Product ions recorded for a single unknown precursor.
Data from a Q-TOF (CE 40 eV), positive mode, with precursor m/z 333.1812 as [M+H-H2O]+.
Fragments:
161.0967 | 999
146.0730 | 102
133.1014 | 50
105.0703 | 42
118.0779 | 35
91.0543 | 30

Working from [M+H-H2O]+: M = 333.1812 + 17.0033 = 350.1845 Da.
Of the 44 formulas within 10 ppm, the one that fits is C18H26N2O5 (+0.9 ppm, RDBE 7).
Taking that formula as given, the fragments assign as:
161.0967 C11H13O+, loss of C7H12N2O3
146.0730 C10H10O+, loss of C8H15N2O3
133.1014 C10H13+, loss of C8H12N2O4
118.0779 C9H10+, loss of C9H15N2O4
Structure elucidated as CC(NC(=O)c1ccc(C(C)(C)C)cc1)C(=O)NC(C(=O)O)C(C)O; its formula is C18H26N2O5.
